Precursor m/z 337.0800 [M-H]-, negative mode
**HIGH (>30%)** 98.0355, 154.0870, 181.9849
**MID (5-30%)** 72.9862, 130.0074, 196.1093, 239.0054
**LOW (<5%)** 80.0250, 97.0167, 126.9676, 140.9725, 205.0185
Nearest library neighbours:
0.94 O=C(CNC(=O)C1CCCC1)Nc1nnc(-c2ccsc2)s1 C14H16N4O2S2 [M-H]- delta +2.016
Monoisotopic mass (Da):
338.0871
Possible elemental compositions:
C14H18N4O2S2 (+0.5 ppm), C12H20FN2O4PS (+2.2 ppm), C22H11FN2O (+5.1 ppm), C11H19F4O5P (-9.9 ppm); 101 CHNOPSFCl formulas within 10 ppm
State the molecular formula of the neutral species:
C14H18N4O2S2
Connectivity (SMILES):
CC(C)(C)CC(=O)NCC(=O)Nc1nnc(-c2ccsc2)s1
Instrument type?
Bruker timsTOF Pro 2
Collision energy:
40 eV
CCS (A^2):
188.1
